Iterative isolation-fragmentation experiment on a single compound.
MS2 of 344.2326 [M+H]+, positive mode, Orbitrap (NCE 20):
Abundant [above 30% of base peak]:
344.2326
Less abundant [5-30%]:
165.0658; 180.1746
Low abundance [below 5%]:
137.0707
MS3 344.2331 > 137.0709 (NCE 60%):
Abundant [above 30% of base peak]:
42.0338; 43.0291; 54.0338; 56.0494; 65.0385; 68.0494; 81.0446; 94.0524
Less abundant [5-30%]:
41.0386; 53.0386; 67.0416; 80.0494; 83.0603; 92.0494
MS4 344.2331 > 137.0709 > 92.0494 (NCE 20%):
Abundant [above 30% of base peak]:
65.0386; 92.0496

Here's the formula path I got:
C20H30N3O2+ -(C13H21NO)-> C7H9N2O+ -(CH3NO)-> C6H6N+
formula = C20H29N3O2
smiles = CN(CC12CC3CC(CC(C3)C1)C2)C(=O)c1cn[nH]c1C1CCOC1
